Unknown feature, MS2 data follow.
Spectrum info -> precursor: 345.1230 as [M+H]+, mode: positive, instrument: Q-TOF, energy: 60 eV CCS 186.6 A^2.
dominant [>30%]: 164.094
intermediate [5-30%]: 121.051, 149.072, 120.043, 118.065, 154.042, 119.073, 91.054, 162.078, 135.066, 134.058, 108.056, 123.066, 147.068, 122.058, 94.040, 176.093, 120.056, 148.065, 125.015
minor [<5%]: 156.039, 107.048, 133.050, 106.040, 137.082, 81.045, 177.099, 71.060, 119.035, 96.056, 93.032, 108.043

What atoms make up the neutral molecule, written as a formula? C16H17ClN6O
SMILES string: Cc1ccc(NC(=O)Cn2cnc3c(N(C)C)ncnc32)cc1Cl
What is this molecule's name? N-(3-chloro-4-methylphenyl)-2-[6-(dimethylamino)-9H-purin-9-yl]acetamide
